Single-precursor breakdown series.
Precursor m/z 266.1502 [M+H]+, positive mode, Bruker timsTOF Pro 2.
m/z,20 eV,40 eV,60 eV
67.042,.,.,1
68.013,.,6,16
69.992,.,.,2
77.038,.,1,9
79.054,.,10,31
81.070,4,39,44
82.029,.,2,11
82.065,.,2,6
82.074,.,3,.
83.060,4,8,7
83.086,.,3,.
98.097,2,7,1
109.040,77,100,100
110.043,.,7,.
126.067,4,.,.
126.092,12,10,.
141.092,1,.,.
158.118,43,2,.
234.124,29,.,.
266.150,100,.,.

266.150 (C13H20N3O3+) is most intense at low collision energy but is overtaken by 109.040 (C5H5N2O+) at high collision energy.
Fragment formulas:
234.124 C12H16N3O2+, 158.118 C8H16NO2+, 126.092 C7H12NO+, 109.040 C5H5N2O+, 82.029 C4H4NO+, 81.070 C6H9+, 79.054 C6H7+, 68.013 C3H2NO+
Best-fit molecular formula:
C13H19N3O3
Enter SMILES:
COC(=O)C1CCCCC1NC(=O)c1cn[nH]c1C
